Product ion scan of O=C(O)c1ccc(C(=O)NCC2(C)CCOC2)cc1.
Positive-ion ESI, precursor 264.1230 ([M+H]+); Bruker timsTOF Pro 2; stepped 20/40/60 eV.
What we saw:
major: [149.0239, 264.1243]
moderate: [121.0287, 65.0390]
minor: [166.0502, 93.0342, 99.0811, 103.0181]
Ion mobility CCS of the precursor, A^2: 161.3
